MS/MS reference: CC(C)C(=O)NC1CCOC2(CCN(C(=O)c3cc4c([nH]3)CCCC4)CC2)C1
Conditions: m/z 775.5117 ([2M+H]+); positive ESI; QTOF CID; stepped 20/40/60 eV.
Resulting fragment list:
strong (>30%): 241.1912 [C13H25N2O2+] 388.2599 [C22H34N3O3+]
medium (5-30%): 148.0761 [C9H10NO+]
weak (<5%): 154.1227 [C9H16NO+] 212.1645 [C12H22NO2+] 267.1709 [C14H23N2O3+]
Collision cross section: 275.8
